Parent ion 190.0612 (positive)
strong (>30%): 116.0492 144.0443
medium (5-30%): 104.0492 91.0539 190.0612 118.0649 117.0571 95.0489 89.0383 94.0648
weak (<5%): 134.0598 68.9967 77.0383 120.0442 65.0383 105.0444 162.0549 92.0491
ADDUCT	[M+H]+
NEUTRAL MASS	189.0538
CANDIDATE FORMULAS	C9H7N3O2 (+0.5 ppm), C6H11ClF3N (+3.8 ppm), C4H10F3N3S (-4.4 ppm)
FORMULA	C9H7N3O2
SMILES	O=C(O)c1cn(-c2ccccc2)nn1
NAME	1-Phenyl-1H-1,2,3-triazole-4-carboxylic acid
INSTRUMENT	Orbitrap ID-X
COLLISION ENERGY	NCE 30
